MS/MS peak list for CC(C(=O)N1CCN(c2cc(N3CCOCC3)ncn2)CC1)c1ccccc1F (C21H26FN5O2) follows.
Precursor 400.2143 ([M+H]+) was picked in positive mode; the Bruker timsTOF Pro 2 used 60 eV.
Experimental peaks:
strong: m/z 103.056, 123.061 [C8H8F+], 136.081, 149.083 [C7H9N4+], 163.099, 193.109, 207.125, 220.115 [C13H15FNO+]
Collision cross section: 198.0
